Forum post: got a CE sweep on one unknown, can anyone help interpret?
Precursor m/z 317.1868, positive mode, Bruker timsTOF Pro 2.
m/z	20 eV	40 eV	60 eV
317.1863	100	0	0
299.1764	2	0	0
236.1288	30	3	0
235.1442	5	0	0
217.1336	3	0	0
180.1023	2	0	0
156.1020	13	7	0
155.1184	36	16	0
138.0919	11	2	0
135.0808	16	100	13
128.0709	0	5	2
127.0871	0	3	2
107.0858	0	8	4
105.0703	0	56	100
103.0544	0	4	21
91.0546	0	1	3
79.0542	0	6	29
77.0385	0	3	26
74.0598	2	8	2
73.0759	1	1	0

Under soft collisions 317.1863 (C18H25N2O3+) leads; under hard collisions 105.0703 (C8H9+) leads.
ADDUCT	[M+H]+
FRAGMENTS	155.1184 C8H15N2O+, 138.0919 C8H12NO+, 135.0808 C9H11O+, 105.0703 C8H9+, 103.0544 C8H7+, 79.0542 C6H7+, 77.0385 C6H5+
FORMULA	C18H24N2O3
NAME	N-{1-[2-(2-methoxy-5-methylphenyl)acetyl]azetidin-3-yl}cyclobutanecarboxamide
SMILES	COc1ccc(C)cc1CC(=O)N1CC(NC(=O)C2CCC2)C1
